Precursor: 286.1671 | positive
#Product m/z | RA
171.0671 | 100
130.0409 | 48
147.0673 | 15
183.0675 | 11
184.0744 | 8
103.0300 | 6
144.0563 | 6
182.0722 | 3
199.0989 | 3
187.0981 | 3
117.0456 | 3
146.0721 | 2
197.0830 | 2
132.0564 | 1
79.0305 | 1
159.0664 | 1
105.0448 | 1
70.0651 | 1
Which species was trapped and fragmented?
[M+H]+
Molecular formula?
C15H19N5O
Main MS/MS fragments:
183.0675 C10H7N4+, 171.0671 C9H7N4+, 147.0673 C7H7N4+, 144.0563 C8H6N3+, 130.0409 C7H4N3+
Calc. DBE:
9
SMILES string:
CC(C)C(=O)N1CCC(Nc2ccc3nccnc3n2)C1
MS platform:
Bruker timsTOF Pro 2
Which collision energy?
60 eV
CCS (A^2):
161.7
